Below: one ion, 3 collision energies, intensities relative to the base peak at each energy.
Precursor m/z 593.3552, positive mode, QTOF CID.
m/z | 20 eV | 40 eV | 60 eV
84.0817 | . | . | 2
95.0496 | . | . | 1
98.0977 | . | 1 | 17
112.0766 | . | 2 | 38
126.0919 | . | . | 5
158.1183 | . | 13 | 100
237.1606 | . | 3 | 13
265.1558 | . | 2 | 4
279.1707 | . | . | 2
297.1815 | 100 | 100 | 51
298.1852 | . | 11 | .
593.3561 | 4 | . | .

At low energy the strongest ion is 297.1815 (C15H25N2O4+), but at high energy 158.1183 (C8H16NO2+) outgrows it.
ADDUCT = [2M+H]+
FRAGMENTS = 297.1815 C15H25N2O4+; 237.1606 C13H21N2O2+; 158.1183 C8H16NO2+; 112.0766 C6H10NO+; 98.0977 C6H12N+
FORMULA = C15H24N2O4
SMILES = COC(=O)C1(C)CCCN(C(=O)C2CCCCC(=O)N2)C1
